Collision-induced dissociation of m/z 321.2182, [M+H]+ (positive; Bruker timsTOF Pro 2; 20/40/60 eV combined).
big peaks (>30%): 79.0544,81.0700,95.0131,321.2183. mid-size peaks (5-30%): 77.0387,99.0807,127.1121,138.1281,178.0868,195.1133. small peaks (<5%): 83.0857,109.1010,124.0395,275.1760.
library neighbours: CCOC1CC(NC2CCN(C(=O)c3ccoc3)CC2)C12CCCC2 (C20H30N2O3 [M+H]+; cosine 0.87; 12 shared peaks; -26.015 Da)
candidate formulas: C18H28N2O3 (+2.9 ppm), C13H26F2N6O (-8.4 ppm), C23H28O (-9.7 ppm); 15 CHNOPSFCl formulas within 10 ppm
formula: C18H28N2O3
smiles: CCOC1CC(NC2CCN(C(=O)c3ccoc3)CC2)C1(C)C
